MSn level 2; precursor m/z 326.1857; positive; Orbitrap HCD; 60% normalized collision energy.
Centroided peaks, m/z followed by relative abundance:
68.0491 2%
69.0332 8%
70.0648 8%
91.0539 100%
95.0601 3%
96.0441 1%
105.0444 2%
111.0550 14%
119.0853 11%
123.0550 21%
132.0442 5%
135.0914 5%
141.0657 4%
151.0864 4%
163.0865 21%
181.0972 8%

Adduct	[M+H]+
Precursor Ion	C19H24N3O2+
Formula	C19H23N3O2
Rdbe	10
Smiles	Cc1ccc(=O)n(CC2CN(C(=O)C(CC)c3ccccc3)C2)n1
